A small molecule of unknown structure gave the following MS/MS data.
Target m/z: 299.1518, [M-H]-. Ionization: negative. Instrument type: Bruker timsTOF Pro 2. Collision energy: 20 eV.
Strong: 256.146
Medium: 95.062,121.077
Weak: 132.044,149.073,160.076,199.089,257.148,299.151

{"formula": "C16H20N4O2", "smiles": "Cc1cc(C)n(C(C)C(=O)NC(C(N)=O)c2ccccc2)n1"}
